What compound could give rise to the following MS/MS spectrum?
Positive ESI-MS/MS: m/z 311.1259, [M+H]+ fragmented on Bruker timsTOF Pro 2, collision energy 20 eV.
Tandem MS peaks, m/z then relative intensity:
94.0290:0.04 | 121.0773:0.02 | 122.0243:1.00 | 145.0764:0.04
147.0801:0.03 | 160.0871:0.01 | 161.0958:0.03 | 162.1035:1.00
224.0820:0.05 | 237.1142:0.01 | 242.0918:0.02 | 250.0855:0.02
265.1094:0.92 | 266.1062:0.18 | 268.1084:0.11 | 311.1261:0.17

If [M+H]+ is correct, the neutral compound is 311.1259 - 1.0073 = 310.1186 Da.
Within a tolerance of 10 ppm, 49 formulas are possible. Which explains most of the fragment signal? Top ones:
C12H15FN6O3 -1.1 ppm, 70%
C8H19F4N4O2P +1.4 ppm, 64%
C15H14N6O2 +2.6 ppm, 93%
C13H19N4O3P -2.8 ppm, 67%
C14H19ClN4O2 -3.3 ppm, 65%
Highest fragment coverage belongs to C15H14N6O2, which deviates by +2.6 ppm and has RDBE 12.
Given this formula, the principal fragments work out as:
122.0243 C6H4NO2+, loss of C9H11N5
94.0290 C5H4NO+, loss of C10H11N5O
Rough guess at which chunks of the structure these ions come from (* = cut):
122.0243 *C(=O)c1cccnc1O
94.0290 *c1cccnc1O
Conclusion: 2-hydroxy-N-[4-methyl-3-(5-methyl-1H-1,2,3,4-tetrazol-1-yl)phenyl]pyridine-3-carboxamide, C15H14N6O2, Cc1ccc(NC(=O)c2cccnc2O)cc1-n1nnnc1C.
